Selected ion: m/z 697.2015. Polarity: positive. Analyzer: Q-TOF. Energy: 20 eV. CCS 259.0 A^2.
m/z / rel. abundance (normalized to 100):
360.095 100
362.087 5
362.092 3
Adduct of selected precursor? [2M+Na]+
Predicted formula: C16H17F2N3OS
